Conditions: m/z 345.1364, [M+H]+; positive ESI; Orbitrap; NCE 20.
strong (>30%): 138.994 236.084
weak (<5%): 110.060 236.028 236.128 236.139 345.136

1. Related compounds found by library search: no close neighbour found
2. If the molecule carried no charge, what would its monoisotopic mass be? 344.1292
3. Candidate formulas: C19H21ClN2O2 (-0.1 ppm), C10H25N4O5PS (+2.3 ppm), C17H26ClO3P (-4.9 ppm); 34 CHNOPSFCl formulas within 5 ppm
4. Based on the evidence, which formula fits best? C19H21ClN2O2
5. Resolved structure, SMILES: Cc1cccnc1OCC1CCN(C(=O)c2ccccc2Cl)CC1
